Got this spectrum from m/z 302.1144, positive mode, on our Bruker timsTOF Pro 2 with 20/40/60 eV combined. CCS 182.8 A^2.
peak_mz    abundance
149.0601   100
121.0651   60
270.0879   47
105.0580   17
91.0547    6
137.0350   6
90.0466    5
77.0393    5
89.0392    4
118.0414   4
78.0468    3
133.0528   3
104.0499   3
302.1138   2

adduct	[M+H]+
neutral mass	301.1063
formula	C15H15N3O4
diagnostic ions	91.0547 = benzyl/tropylium; 77.0393 = phenyl
rdbe	10
smiles	COC(=O)c1ccc(CNC(=O)c2ccc(=O)n(C)n2)cc1
